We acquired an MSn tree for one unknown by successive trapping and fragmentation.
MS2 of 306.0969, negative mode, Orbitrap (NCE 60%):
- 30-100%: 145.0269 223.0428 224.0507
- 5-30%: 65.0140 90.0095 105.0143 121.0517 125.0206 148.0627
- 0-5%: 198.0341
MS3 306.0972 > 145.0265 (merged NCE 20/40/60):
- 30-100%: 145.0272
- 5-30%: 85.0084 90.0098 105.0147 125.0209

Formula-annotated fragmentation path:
C14H11F3N5- -(C7H7N5)-> C7H4F3-
Adduct: [M-H]-
Formula: C14H12F3N5
Smiles: Cn1ncc2c(NCCc3ccc(F)c(F)c3F)ncnc21
